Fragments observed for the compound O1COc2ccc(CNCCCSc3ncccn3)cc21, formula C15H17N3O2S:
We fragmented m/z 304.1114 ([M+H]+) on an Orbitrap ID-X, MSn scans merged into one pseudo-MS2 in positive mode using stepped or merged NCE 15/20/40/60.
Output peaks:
strong (>30%): 51.023 135.044
medium (5-30%): 77.038 79.054 95.049 105.033 105.045 304.111
weak (<5%): 53.039 125.005
